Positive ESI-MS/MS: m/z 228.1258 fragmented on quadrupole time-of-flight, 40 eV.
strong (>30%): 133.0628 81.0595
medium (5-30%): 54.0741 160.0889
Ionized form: [M+H-H2O]+. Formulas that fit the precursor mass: C10H20N3O2P (-0.9 ppm), C9H16FN5O2 (+1.2 ppm), C6H17F2N5O3 (-3.5 ppm), C12H15N5O (+5.8 ppm), C9H19N5OS (-7.9 ppm); 7 CHNOPSFCl formulas within 10 ppm. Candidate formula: C12H15N5O. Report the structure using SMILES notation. NC1(C(=O)NCc2nc3cccnc3[nH]2)CCC1.
